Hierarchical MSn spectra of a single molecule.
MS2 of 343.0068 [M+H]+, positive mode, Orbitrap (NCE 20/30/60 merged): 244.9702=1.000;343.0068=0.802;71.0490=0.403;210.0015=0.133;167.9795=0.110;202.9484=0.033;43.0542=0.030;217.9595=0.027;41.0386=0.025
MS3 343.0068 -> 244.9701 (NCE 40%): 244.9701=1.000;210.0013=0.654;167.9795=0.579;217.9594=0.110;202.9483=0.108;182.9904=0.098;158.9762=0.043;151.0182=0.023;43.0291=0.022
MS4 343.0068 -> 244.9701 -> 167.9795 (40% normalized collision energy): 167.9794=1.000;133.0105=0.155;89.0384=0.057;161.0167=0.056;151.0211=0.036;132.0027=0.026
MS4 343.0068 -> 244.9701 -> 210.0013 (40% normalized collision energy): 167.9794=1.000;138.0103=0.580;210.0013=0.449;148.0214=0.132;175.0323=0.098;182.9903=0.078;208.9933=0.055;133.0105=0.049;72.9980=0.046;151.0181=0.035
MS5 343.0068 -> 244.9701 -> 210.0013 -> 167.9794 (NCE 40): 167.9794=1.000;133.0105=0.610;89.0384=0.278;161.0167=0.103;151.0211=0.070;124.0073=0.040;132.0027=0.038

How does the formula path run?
C14H13Cl2N2O2S+ -(C5H6O2)-> C9H7Cl2N2S+ -(Cl)-> C9H7ClN2S+ -(CH2N2)-> C8H5ClS+
FORMULA: C14H12Cl2N2O2S
SMILES: O=C(Nc1nc(-c2ccc(Cl)cc2Cl)cs1)C1CCCO1
